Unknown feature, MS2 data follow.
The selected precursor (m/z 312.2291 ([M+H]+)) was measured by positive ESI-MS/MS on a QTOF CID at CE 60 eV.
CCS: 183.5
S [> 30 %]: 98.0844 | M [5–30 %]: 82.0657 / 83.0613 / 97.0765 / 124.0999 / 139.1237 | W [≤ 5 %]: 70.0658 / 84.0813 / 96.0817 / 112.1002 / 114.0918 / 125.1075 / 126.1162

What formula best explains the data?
C16H29N3O3
Assigned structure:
CCC(C(=O)O)N1CCN(CC(=O)NC2CCCCC2)CC1
